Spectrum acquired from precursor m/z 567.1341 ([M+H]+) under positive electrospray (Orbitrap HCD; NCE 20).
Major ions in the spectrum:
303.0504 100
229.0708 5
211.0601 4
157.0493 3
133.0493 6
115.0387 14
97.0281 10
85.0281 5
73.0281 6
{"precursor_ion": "C25H27O15+", "formula": "C25H26O15", "np_class": "Shikimates and Phenylpropanoids > Flavonoids > Flavonols", "smiles": "O=c1c(OC2OC(CO)C(O)C2OC2OCC(O)C(O)C2O)c(-c2ccc(O)c(O)c2)oc2cc(O)cc(O)c12", "name": "Quercetin 3-xylosyl-(1->2)-alpha-L-arabinofuranoside"}
